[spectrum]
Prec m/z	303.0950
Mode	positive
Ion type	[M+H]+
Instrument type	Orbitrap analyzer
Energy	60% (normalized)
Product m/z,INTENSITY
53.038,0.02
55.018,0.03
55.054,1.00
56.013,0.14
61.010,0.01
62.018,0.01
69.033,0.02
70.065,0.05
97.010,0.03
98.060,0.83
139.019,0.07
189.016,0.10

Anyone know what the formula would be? C13H13F3N2O3. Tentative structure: O=C(NC1(C(F)(F)F)Oc2ccccc2O1)N1CCCC1.
